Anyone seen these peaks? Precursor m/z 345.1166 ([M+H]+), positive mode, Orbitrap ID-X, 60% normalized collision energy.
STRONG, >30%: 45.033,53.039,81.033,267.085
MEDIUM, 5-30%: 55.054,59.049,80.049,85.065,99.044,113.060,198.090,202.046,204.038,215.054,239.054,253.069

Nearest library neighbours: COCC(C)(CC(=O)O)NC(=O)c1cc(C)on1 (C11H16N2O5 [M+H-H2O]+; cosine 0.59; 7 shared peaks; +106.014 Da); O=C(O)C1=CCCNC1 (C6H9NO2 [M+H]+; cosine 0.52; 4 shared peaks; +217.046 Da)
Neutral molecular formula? C14H15F3N4O3
Fragment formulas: 267.085 C12H10F3N4+; 215.054 C8H6F3N4+; 113.060 C6H9O2+; 81.033 C5H5O+; 59.049 C3H7O+; 55.054 C4H7+; 53.039 C4H5+; 45.033 C2H5O+
2D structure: COCC1(C(=O)O)CCN(c2nccn3nc(C(F)(F)F)cc23)C1
